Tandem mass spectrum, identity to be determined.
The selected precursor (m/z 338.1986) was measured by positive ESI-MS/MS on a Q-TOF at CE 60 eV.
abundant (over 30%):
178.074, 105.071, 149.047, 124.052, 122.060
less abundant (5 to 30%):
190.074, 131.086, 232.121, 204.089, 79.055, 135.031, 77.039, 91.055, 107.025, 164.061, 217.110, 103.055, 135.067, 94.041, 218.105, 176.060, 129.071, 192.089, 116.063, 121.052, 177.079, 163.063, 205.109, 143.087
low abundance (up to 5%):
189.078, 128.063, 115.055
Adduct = [M+H]+
Formula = C19H23N5O
Smiles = Cc1ccc(CC2CCCN(c3nc4c(cnn4C)c(=O)[nH]3)C2)cc1
Name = 1-methyl-6-{3-[(4-methylphenyl)methyl]piperidin-1-yl}-1H,4H,5H-pyrazolo[3,4-d]pyrimidin-4-one
